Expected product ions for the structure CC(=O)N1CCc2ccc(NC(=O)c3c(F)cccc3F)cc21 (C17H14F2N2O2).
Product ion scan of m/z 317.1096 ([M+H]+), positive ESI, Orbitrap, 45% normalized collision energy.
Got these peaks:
136.075 <100> / 275.099 <48> (C15H13F2N2O+) / 141.014 <23> (C7H3F2O+) / 118.065 <19> (C8H8N+) / 133.076 <12> (C8H9N2+) / 257.088 <12> (C15H11F2N2+) / 134.060 <5> (C8H8NO+) / 299.099 <5> (C17H13F2N2O+)
